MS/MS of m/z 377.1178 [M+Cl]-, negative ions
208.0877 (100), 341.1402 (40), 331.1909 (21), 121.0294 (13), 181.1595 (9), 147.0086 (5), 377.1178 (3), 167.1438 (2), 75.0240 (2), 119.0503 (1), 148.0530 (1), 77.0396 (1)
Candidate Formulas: C10H23FN6O4S (-0.4 ppm), C18H27FOS2 (-1.0 ppm), C21H18N4O (+1.0 ppm), C11H16F2N10O (+2.2 ppm); 30 CHNOPSFCl formulas within 5 ppm
Formula: C21H18N4O
Groups: urea; benzene ring; pyridine; imidazole
Name: 1-BENZYL-3-{2-PHENYLIMIDAZO[1,2-A]PYRIDIN-3-YL}UREA
Smiles: O=C(NCc1ccccc1)Nc1c(-c2ccccc2)nc2ccccn12
Instrument: Orbitrap ID-X, MSn scans merged into one pseudo-MS2
Collision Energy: merged NCE 15/20/40/60
